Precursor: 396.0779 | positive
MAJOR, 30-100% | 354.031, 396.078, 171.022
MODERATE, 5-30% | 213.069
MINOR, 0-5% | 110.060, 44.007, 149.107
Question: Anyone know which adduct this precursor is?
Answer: [M+H]+
Question: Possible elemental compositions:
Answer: C17H18ClN3O4S (-0.1 ppm), C10H17F3N3O8P (+0.2 ppm), C20H17ClF3NS (-4.1 ppm), C14H25Cl2F2NOS2 (-4.2 ppm), C8H17ClF3N9S2 (+4.4 ppm); 94 CHNOPSFCl formulas within 5 ppm
Question: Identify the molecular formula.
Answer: C17H18ClN3O4S
Question: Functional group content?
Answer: lactam; sulfonamide; benzene ring; pyridine; aryl chloride
Question: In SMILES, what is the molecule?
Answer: CC(C)N(Cc1ccccn1)S(=O)(=O)c1cc2c(cc1Cl)NC(=O)CO2
Question: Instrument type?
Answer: Orbitrap ID-X
Question: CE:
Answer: 20% (normalized)
